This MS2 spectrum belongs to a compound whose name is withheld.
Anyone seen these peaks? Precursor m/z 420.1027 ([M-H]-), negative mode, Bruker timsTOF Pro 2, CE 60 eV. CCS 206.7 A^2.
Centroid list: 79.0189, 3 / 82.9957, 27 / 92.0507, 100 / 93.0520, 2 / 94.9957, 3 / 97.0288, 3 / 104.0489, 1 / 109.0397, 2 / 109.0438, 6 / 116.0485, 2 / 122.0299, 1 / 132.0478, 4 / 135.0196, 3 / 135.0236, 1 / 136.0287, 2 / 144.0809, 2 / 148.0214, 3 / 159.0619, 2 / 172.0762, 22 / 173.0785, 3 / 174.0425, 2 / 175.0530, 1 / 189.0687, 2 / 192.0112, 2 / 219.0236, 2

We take [M-H]-, so the intact neutral weighs 420.1027 + 1.0073 = 421.1100 Da.
Of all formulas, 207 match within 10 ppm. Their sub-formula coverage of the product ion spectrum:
C20H13F2N7O2 +0.2 ppm, 100%
C22H19N3O4S +0.8 ppm, 97%
C17H22F3N3O2S2 -1.4 ppm, 100%
The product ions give C22H19N3O4S and C20H13F2N7O2 the same support; formula: C22H19N3O4S (+0.8 ppm, RDBE 15).
Breaking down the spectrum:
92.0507 C6H6N-, loss of C16H12N2O4S
82.9957 C4H3S-, loss of C18H15N3O4
Substructures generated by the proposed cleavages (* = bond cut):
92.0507 *Nc1ccccc1
82.9957 *c1cccs1
The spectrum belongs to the C22H19N3O4S compound Cc1oc(-c2cccs2)nc1C(=O)N(CC(=O)Nc1ccccc1)Cc1ccco1.
